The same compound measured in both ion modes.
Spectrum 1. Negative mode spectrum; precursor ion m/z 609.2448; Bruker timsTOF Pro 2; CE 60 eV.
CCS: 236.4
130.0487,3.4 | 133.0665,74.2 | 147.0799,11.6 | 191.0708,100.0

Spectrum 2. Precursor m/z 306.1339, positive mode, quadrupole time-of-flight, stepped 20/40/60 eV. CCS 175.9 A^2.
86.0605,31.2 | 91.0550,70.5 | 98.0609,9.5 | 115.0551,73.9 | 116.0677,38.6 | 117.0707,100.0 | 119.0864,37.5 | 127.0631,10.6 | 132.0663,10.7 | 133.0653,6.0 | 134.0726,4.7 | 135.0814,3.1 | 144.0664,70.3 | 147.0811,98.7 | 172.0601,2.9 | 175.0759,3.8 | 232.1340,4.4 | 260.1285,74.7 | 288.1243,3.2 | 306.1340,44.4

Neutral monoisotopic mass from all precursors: 305.1260 from 609.2448 as [2M-H]-, 305.1266 from 306.1339 as [M+H]+.
Formula: C16H19NO5
Fragments: from the [M+H]+ precursor, 260.1285 C15H18NO3+; 147.0811 C10H11O+; 117.0707 C9H9+; 115.0551 C9H7+; 91.0550 C7H7+
Smiles: C1CN(C(=O)COc2ccc3c(c2)CCC3)C(C(=O)O)CO1
